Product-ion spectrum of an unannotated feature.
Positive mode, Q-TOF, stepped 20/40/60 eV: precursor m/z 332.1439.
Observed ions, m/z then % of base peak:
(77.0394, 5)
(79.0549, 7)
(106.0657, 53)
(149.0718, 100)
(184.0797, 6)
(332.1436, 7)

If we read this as [M+H]+, the neutral should be 332.1439 - 1.0073 = 331.1366 Da.
52 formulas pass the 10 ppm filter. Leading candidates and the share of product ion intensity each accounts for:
C10H21N9S2 +1.5 ppm, 100%
C17H21N3O2S +3.6 ppm, 100%
C13H21N3O7 -4.0 ppm, 100%
On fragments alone C17H21N3O2S and C10H21N9S2 are a draw. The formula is C17H21N3O2S (+3.6 ppm, RDBE 9).
Proposed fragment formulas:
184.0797 C9H14NOS+, loss of C8H8N2O
149.0718 C8H9N2O+, loss of C9H13NOS
106.0657 C7H8N+, loss of C10H14N2O2S
77.0394 C6H5+, loss of C11H17N3O2S
Cleavage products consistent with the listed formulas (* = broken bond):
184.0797 *N1CC(C)OC(c2ccsc2)C1
149.0718 *C(=O)NCc1cccc(C)n1
106.0657 *Cc1cccc(C)n1
Assigned: 2-methyl-N-[(6-methylpyridin-2-yl)methyl]-6-(thiophen-3-yl)morpholine-4-carboxamide / C17H21N3O2S / Cc1cccc(CNC(=O)N2CC(C)OC(c3ccsc3)C2)n1
A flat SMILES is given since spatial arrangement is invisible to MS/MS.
